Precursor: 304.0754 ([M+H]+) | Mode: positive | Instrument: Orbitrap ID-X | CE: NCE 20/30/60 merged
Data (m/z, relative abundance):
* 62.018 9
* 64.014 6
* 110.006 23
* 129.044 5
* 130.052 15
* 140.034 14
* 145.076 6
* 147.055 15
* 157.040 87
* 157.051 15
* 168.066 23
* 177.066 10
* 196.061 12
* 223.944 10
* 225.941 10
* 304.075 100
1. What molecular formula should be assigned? C14H13N3O3S
2. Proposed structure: O=C(c1ccc2nccnc2c1)N1CC2CC1CS2(=O)=O
